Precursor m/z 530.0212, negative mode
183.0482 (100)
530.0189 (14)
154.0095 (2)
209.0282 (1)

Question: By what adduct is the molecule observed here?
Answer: [M-H]-
Question: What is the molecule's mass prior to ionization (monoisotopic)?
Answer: 531.0286
Question: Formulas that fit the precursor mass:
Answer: C23H18Cl2F3NO4S (-0.2 ppm), C13H18ClF3N3O12P (+3.0 ppm), C15H16ClF6N3O7S (-3.2 ppm), C23H15ClFN3O7S (-3.5 ppm); 323 CHNOPSFCl formulas within 5 ppm
Question: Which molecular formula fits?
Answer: C23H18Cl2F3NO4S
Question: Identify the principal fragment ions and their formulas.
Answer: 183.0482 C9H11O2S-
Question: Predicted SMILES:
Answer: CCS(=O)(=O)c1ccc(CC(=O)Nc2cc(Cl)c(-c3ccccc3OC(F)(F)F)c(Cl)c2)cc1
Question: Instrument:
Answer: Orbitrap ID-X
Question: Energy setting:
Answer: NCE 20
